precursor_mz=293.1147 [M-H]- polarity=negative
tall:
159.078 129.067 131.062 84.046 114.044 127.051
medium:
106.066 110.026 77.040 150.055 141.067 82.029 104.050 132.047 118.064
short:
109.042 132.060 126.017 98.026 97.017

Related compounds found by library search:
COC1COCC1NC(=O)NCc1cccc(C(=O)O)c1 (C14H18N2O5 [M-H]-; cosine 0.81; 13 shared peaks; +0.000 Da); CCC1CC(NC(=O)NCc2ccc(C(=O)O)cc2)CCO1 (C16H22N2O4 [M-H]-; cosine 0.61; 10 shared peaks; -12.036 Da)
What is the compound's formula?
C14H18N2O5
Key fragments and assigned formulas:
159.078 C6H11N2O3-; 131.062 C8H7N2-; 129.067 C5H9N2O2-
Equivalents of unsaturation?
7
SMILES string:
COC1COCC1NC(=O)NCc1ccc(C(=O)O)cc1
Instrument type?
Bruker timsTOF Pro 2
Energy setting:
40 eV
Collision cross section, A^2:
173.0
